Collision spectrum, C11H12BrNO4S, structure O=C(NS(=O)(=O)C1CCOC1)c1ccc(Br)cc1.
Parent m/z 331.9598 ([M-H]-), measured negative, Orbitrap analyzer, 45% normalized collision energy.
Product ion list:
Faint: [260.909]
Moderate: [197.955 331.959 41.998]
Intense: [78.918]
